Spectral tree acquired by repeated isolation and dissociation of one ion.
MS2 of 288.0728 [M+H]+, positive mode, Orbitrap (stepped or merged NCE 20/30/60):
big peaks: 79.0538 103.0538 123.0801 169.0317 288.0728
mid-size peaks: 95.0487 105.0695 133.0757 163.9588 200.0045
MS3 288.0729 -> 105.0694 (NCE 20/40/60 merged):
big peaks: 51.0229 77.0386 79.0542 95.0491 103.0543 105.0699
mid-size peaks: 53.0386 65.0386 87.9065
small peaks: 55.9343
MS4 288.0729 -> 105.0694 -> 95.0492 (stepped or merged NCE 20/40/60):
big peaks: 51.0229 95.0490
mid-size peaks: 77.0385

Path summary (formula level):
C12H18NO3S2+ -(C4H9NO3S2)-> C8H9+
Question: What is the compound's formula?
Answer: C12H17NO3S2
Question: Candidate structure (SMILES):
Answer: CCc1cccc(S(=O)(=O)N=S2(=O)CCCC2)c1
